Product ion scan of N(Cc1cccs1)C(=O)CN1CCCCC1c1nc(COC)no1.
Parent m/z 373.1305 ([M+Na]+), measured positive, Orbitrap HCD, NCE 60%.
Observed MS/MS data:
msms = {
    94.0649: (6, "C6H8N+"),
    96.0803: (100, "C6H10N+"),
    97.0101: (98, "C5H5S+"),
    169.0046: 16,
    237.1053: (12, "C12H17N2OS+")
}
